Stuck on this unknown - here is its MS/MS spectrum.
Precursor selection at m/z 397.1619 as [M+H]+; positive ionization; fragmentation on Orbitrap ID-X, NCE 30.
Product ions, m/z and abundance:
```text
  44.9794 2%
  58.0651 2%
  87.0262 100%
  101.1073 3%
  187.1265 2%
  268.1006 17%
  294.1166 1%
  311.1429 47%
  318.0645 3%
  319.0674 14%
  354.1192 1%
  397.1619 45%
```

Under [M+H]+, neutral M equals 397.1619 - 1.0073 = 396.1546 Da.
Formula: C19H28N2O3S2, +1.2 ppm, RDBE 7 (one of 61 candidates at 5 ppm).
Fragment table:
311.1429 C15H23N2O3S+, loss of C4H6S
268.1006 C13H18NO3S+, loss of C6H11NS
101.1073 C5H13N2+, loss of C14H16O3S2
87.0262 C4H7S+, loss of C15H22N2O3S
Substructure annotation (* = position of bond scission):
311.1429 *N1CCCN(C(=O)CCc2ccc(S(C)(=O)=O)cc2)CC1
101.1073 *N1CCCN(*)CC1
87.0262 *C1CCSC1
Record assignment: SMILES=CS(=O)(=O)c1ccc(CCC(=O)N2CCCN(C3CCSC3)CC2)cc1; formula=C19H28N2O3S2
